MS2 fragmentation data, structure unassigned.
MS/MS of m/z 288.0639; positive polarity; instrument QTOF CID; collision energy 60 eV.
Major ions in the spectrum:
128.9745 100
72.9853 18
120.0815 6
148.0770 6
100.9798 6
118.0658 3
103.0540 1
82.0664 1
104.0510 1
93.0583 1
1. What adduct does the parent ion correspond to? [M+H]+
2. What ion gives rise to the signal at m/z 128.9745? C5H2ClO2+
3. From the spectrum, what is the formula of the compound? C12H14ClNO5
4. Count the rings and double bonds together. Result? 6
5. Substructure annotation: carboxylic acid; amide; methoxy; pyrrolidine; furan; aryl chloride
6. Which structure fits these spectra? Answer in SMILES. C(OC)C1(C(=O)O)CCCN1C(=O)c1ccc(Cl)o1
